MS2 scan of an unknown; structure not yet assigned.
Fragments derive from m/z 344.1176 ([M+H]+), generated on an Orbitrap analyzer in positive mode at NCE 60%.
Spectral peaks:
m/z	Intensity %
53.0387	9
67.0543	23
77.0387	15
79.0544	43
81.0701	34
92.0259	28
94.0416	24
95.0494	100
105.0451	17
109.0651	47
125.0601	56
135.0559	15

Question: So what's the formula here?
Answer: C15H21NO6S
Question: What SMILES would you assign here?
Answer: S(=O)(=O)(NC1(CC(=O)O)CCCC1)c1cc(OC)ccc1OC
